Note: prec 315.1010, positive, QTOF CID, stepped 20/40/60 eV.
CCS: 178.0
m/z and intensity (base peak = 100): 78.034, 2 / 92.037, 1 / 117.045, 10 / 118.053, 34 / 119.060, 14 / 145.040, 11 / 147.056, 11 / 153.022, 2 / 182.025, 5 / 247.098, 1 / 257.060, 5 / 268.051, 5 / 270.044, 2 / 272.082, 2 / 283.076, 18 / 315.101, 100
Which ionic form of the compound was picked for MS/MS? [M+H]+. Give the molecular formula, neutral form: C16H15ClN4O. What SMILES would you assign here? CN(C)c1ccc(Cl)cc1NC(=O)c1ccc2nccn2c1.
